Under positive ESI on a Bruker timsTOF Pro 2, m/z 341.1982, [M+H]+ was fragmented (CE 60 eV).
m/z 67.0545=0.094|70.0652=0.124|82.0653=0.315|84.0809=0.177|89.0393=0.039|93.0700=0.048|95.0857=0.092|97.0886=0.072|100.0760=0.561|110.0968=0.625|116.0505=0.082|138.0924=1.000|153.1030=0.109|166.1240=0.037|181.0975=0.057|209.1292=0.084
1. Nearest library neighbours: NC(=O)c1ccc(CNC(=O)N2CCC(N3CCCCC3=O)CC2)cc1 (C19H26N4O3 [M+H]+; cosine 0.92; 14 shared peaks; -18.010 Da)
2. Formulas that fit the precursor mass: C14H27F3N4S (+0.2 ppm), C16H33FO2S2 (+0.9 ppm), C19H24N4O2 (+2.9 ppm); 36 CHNOPSFCl formulas within 10 ppm
3. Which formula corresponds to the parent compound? C19H24N4O2
4. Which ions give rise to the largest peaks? 153.1030 C8H13N2O+, 138.0924 C8H12NO+, 110.0968 C7H12N+, 100.0760 C5H10NO+, 84.0809 C5H10N+, 82.0653 C5H8N+, 70.0652 C4H8N+, 67.0545 C5H7+
5. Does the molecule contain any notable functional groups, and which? lactam; nitrile; urea; benzene ring; piperidine
6. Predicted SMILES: N#Cc1cccc(CNC(=O)N2CCC(N3CCCCC3=O)CC2)c1
